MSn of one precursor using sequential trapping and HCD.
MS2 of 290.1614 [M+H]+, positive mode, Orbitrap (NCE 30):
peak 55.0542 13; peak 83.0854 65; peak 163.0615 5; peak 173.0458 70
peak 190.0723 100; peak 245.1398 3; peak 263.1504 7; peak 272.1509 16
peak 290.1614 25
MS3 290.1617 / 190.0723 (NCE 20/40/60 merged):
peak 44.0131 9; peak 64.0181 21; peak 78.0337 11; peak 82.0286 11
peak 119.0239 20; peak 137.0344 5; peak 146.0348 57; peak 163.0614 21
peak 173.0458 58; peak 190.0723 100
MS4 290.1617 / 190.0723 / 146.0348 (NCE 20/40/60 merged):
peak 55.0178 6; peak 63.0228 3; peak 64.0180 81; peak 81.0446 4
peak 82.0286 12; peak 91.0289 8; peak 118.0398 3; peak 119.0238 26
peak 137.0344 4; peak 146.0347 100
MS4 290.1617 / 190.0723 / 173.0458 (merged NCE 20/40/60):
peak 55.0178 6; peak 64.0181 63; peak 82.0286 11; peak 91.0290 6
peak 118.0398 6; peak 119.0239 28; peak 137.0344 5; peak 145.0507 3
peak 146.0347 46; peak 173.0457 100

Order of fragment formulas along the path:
C14H20N5O2+, minus C6H12O gives C8H8N5O+, minus CH4N2 gives C7H4N3O+
C14H20N5O2+, minus C6H12O gives C8H8N5O+, minus H3N gives C8H5N4O+
Which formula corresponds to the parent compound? C14H19N5O2
Report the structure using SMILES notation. CC(C)(O)C(C)(C)NC(=O)c1ccc(-n2cncn2)nc1
Putative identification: N-(3-hydroxy-2,3-dimethylbutan-2-yl)-6-(1H-1,2,4-triazol-1-yl)pyridine-3-carboxamide
